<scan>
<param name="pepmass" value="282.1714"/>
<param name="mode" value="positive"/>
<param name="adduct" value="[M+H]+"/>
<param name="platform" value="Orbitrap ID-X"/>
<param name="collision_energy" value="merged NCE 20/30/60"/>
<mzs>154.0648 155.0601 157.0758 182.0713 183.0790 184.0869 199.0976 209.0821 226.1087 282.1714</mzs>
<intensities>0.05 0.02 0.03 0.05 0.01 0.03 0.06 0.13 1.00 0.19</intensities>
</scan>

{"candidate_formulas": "C16H19N5 (+0.3 ppm), C12H24FNO5 (+1.0 ppm), C13H28FNS2 (-2.1 ppm), C8H23N7O2S (+2.6 ppm); 5 CHNOPSFCl formulas within 5 ppm", "formula": "C16H19N5", "fragments": "226.1087 C12H12N5+, 209.0821 C12H9N4+", "class": "Pyrazoles", "smiles": "c1(-c2nn(C(C)(C)C)c3ncnc(N)c23)ccc(C)cc1"}
